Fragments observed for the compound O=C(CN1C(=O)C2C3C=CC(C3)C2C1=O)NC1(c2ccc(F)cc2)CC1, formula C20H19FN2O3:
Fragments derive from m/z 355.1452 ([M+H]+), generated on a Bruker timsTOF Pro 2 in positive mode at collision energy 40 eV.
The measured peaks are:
110.0244 (100), 152.0878 (80, C9H11FN+), 135.0614 (47, C9H8F+), 176.0716 (28), 115.0553 (18), 79.0555 (13), 133.0455 (9, C9H6F+), 109.0455 (6, C7H6F+), 98.0245 (5), 82.0301 (3), 77.0396 (3)
